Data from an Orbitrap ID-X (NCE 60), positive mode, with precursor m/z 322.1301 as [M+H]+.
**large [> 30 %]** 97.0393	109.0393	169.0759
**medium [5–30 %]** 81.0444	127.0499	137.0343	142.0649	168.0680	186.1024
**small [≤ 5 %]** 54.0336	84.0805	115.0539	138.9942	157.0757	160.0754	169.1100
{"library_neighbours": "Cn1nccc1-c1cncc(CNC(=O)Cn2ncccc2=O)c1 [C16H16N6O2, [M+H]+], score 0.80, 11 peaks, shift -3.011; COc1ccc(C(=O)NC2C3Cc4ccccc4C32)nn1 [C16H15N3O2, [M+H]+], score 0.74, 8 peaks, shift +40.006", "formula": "C17H15N5O2", "fragments": "186.1024 C11H12N3+, 169.0759 C11H9N2+, 168.0680 C11H8N2+, 137.0343 C6H5N2O2+, 109.0393 C5H5N2O+, 97.0393 C4H5N2O+, 81.0444 C4H5N2+", "smiles": "C(NC(=O)Cn1ncccc1=O)c1cccnc1-c1cccnc1"}
